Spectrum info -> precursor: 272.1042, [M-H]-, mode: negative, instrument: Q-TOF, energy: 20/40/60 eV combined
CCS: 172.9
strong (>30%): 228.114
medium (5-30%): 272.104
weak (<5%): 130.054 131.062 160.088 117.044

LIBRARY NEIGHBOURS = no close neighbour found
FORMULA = C14H15N3O3
FRAGMENTS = 228.114 C13H14N3O-, 131.062 C8H7N2-, 130.054 C8H6N2-
SMILES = c1(CNC(=O)C2(C(=O)O)CC2)cn2cccc(C)c2n1
